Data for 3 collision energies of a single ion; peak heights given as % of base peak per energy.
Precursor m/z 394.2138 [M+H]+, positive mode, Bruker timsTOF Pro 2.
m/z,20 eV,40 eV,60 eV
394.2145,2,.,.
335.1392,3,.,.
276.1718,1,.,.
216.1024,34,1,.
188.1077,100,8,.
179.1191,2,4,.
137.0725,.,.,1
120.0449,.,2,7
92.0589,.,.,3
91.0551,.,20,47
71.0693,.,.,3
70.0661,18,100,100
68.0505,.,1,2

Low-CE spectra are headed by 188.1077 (C12H14NO+); high-CE spectra are headed by 70.0661 (C4H8N+).
Exercise: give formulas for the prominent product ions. 216.1024 C13H14NO2+, 188.1077 C12H14NO+, 91.0551 C7H7+, 70.0661 C4H8N+. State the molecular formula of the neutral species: C23H27N3O3. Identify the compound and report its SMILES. CC(C)NC(=O)c1ccc(NC(=O)C2CCCN2C(=O)Cc2ccccc2)cc1. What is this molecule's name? 1-(2-phenylacetyl)-N-{4-[(propan-2-yl)carbamoyl]phenyl}pyrrolidine-2-carboxamide.
